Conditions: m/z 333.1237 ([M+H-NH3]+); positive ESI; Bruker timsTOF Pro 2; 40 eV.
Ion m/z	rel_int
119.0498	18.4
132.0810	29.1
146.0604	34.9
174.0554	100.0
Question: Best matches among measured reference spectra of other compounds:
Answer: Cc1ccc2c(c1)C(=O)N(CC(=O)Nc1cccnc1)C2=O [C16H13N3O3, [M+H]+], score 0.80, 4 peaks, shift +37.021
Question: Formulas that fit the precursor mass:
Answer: C20H19N3O3 (+0.9 ppm), C15H19F4N3O2 (+4.7 ppm), C20H22ClF2N (+6.0 ppm), C12H26ClF2N3O2S (+7.8 ppm), C11H26F2N3O3PS (+8.4 ppm); 65 CHNOPSFCl formulas within 10 ppm
Question: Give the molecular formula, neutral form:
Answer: C20H19N3O3
Question: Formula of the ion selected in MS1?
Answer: C20H17N2O3+
Question: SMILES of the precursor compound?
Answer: C(=O)(c1cc2ccc(OC)cc2[nH]1)N1CCc2ccccc2C1C(N)=O
Question: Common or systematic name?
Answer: 2-(6-methoxy-1H-indole-2-carbonyl)-1,2,3,4-tetrahydroisoquinoline-1-carboxamide
